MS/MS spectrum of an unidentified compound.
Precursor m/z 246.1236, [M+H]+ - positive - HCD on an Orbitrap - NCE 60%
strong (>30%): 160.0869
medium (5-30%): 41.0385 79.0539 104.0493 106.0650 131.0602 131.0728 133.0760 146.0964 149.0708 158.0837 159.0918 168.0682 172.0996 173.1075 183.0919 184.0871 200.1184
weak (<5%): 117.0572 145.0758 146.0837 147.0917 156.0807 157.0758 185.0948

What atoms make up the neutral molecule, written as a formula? C13H15N3O2. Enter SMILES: Cc1cc(C)c2c(C3CC3)nn(CC(=O)O)c2n1.
